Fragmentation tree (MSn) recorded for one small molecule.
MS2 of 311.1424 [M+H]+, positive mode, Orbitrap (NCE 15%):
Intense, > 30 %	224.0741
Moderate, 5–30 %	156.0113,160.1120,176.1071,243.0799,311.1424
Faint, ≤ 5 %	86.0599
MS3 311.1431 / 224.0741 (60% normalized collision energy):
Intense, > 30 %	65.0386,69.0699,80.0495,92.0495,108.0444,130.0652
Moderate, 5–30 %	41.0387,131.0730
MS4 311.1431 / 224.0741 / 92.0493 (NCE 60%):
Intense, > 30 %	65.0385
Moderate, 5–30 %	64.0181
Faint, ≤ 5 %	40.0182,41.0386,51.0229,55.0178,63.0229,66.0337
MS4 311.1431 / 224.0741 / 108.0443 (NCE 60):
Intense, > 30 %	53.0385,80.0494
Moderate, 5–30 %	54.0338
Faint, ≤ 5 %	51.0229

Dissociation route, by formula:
C15H23N2O3S+, minus C4H9NO gives C11H14NO2S+, minus C5H8O2S gives C6H6N+
- Suggest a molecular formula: C15H22N2O3S
- Canonical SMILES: O=S(=O)(c1ccc(NC2CCCC2)cc1)N1CCOCC1
